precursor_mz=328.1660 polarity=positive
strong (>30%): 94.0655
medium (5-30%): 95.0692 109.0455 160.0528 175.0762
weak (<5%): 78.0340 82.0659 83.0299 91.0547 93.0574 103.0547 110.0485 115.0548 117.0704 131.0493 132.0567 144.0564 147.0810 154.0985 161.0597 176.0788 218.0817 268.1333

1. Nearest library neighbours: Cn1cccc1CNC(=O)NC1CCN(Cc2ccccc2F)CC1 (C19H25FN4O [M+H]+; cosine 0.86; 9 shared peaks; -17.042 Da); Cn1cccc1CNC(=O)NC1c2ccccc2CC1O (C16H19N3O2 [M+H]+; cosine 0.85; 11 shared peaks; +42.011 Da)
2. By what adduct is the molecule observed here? [M+H]+
3. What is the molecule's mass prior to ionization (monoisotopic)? 327.1583
4. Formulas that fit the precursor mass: C18H21N3O3 (+1.3 ppm), C14H25F3NO2P (+3.7 ppm), C13H21F4N3O2 (+5.3 ppm); 36 CHNOPSFCl formulas within 10 ppm
5. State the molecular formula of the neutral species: C18H21N3O3
6. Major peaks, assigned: 175.0762 C11H11O2+, 115.0548 C9H7+, 94.0655 C6H8N+, 91.0547 C7H7+, 82.0659 C5H8N+
7. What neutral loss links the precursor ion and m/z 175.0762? C7H11N3O
8. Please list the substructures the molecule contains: methoxy; urea; benzene ring; furan
9. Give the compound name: 3-[1-(7-methoxy-1-benzofuran-2-yl)ethyl]-1-[(1-methyl-1H-pyrrol-2-yl)methyl]urea
10. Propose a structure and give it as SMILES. COc1cccc2cc(C(C)NC(=O)NCc3cccn3C)oc12
11. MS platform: Bruker timsTOF Pro 2
12. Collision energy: stepped 20/40/60 eV
13. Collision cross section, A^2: 177.7
